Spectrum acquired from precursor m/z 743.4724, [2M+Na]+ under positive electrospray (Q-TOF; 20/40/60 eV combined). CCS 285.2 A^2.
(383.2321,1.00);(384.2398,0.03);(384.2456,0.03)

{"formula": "C21H32N2O3", "precursor_ion": "C42H64N4NaO6+", "rdbe": "7"}
